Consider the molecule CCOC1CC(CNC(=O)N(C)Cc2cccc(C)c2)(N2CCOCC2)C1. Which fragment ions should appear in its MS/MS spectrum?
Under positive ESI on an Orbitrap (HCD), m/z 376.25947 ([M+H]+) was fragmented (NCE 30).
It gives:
mz=82.06475, rel_int=10
mz=98.05970, rel_int=4
mz=105.06952, rel_int=42
mz=126.05458, rel_int=6
mz=136.11180, rel_int=6
mz=154.08603, rel_int=5
mz=186.12781, rel_int=4
mz=195.11275, rel_int=5
mz=241.15486, rel_int=100
mz=376.26102, rel_int=6
